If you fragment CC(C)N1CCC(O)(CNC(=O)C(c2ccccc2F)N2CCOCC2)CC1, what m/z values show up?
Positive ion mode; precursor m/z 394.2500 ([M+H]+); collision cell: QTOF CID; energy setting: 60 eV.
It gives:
86.0969 2 C5H12N+
94.0656 3 C6H8N+
103.0549 15
109.0455 14 C7H6F+
122.0973 3
123.0610 23
135.0504 3
150.0721 11 C9H9FN+
194.0984 100 C11H13FNO+
CCS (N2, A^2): 196.6
